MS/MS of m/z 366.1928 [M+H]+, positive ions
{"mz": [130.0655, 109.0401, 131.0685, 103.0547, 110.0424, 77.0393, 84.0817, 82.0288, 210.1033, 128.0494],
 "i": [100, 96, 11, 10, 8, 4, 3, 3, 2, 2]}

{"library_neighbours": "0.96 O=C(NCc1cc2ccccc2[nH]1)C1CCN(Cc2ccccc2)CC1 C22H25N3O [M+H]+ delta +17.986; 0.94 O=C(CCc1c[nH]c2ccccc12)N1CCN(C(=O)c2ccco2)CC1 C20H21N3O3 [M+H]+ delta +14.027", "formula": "C20H23N5O2", "diagnostic_ions": "130.0655 = indolylmethyl (quinolinium), 84.0817 = tetrahydropyridinium (piperidine type), 77.0393 = phenyl", "smiles": "Cn1cc(C(=O)NC2CCN(C(=O)Cc3c[nH]c4ccccc34)CC2)cn1", "instrument": "Bruker timsTOF Pro 2", "collision_energy": "60 eV", "ccs": "192.7"}
